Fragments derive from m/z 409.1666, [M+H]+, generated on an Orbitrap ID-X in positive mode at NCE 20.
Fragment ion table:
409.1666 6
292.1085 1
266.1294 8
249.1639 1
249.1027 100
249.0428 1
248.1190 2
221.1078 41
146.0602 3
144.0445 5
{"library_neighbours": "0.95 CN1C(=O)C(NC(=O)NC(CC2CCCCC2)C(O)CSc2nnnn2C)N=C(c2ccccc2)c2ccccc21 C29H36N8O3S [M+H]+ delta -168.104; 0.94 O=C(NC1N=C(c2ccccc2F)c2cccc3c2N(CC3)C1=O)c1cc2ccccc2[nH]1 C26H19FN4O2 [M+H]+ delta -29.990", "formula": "C25H20N4O2", "precursor_ion": "C25H21N4O2+", "fragments": "266.1294 C16H16N3O+; 249.1027 C16H13N2O+; 221.1078 C15H13N2+; 144.0445 C9H6NO+", "class": "Organic acids and derivatives > Carboxylic acids and derivatives > Amino acids, peptides, and analogues", "groups": "amide; lactam; benzene ring; indole", "smiles": "CN1C(=O)C(NC(=O)c2cc3ccccc3[nH]2)N=C(c2ccccc2)c2ccccc21", "name": "Devazepide"}
